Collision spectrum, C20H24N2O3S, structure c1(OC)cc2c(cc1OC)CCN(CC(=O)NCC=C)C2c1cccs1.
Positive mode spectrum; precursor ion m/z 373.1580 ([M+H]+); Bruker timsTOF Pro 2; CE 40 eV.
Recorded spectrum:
97.0110;100  161.0839;21  175.0759;76  176.0735;84  190.0869;48  191.0946;56  192.1023;57  204.1028;59
225.0917;46  226.0989;36  228.0613;62  259.0795;38
